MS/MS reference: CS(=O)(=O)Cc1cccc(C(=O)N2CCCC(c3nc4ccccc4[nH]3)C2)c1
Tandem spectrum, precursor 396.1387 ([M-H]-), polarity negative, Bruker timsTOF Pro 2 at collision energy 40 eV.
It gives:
Mz = [317.1537,198.1036,185.1088,396.1395,316.1453,332.1777,170.0840,169.0766,200.1197,171.0920];
height = [1.000,0.447,0.143,0.099,0.051,0.047,0.026,0.024,0.024,0.020];
